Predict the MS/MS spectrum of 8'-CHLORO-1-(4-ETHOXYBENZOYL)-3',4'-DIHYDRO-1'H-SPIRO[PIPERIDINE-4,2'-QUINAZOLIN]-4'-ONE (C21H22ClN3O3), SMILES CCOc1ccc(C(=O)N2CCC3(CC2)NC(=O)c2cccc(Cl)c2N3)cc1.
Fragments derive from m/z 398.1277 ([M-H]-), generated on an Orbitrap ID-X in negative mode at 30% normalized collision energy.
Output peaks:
Major (30-100%): 164.0704, 221.0471, 233.0470
Moderate (5-30%): 41.9980, 192.0207, 205.0159
Minor (0-5%): 190.0420, 204.0204, 217.0284
